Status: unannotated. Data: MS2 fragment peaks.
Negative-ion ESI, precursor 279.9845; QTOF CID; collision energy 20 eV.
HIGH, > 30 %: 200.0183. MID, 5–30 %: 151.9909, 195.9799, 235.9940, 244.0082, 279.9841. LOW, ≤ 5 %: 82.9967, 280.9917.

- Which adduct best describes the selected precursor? [M-H]-
- Monoisotopic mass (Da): 280.9913
- Which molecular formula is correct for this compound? C12H8ClNO3S
- SMILES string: c1ccc(C(=O)Nc2cc(C(=O)O)ccc2Cl)s1
- Any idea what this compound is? 4-chloro-3-(thiophene-2-amido)benzoic acid
